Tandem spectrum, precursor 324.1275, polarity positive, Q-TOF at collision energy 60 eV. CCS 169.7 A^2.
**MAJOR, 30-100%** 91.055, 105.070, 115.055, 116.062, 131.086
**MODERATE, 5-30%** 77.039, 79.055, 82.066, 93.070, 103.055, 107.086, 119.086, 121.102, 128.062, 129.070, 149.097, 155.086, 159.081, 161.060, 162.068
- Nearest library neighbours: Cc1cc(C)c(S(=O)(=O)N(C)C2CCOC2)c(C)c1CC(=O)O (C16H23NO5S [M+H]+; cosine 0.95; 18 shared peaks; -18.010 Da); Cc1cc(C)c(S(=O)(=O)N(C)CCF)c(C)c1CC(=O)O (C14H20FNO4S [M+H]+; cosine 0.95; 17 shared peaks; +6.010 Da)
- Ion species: [M+H]+
- Uncharged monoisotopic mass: 323.1191
- What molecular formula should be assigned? C16H21NO4S
- Which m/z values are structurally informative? 91.055 = benzyl/tropylium; 77.039 = phenyl
- Substructures: carboxylic acid, sulfonamide, benzene ring, alkyne
- Structure, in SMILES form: CC#CCN(C)S(=O)(=O)c1c(C)cc(C)c(CC(=O)O)c1C
